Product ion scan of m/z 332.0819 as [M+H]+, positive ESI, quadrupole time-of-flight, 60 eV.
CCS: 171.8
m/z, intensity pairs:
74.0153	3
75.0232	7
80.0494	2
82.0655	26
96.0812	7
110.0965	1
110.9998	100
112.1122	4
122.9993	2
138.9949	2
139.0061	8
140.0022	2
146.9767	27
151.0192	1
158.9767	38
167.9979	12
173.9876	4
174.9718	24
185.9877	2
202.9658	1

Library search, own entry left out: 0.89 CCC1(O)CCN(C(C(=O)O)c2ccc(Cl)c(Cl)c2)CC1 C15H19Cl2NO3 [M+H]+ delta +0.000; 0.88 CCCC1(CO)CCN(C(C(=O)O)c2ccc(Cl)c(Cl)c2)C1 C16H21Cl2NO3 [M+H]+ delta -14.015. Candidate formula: C15H19Cl2NO3. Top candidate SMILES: CCC1(O)CCN(C(C(=O)O)c2cccc(Cl)c2Cl)CC1.
